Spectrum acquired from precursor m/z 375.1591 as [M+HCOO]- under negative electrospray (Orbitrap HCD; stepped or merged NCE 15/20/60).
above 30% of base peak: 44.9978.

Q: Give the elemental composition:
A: C15H26N2O4S
Q: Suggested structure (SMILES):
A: CC(=O)N1CCCC(C(=O)N2CCC(C)(C)S(=O)(=O)CC2)C1
